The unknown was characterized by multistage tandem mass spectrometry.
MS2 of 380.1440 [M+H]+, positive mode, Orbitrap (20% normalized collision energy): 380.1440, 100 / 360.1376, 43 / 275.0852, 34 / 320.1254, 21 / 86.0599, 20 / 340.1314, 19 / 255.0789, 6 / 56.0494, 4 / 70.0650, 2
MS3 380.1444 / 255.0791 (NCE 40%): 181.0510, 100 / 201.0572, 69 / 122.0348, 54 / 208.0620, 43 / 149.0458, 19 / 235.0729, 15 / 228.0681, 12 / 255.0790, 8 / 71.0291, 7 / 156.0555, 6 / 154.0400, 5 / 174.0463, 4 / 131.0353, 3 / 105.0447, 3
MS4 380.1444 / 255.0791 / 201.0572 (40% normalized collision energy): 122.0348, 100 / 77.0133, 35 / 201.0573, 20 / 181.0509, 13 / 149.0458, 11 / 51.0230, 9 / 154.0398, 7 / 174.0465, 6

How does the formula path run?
C16H17F3N7O+, minus C4H9F2NO gives C12H8FN6+, minus C2H2N2 gives C10H6FN4+
1. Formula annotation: C16H16F3N7O
2. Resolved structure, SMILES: c1(NCC2CNCCO2)cc(Nc2cnc(C#N)cn2)ncc1C(F)(F)F
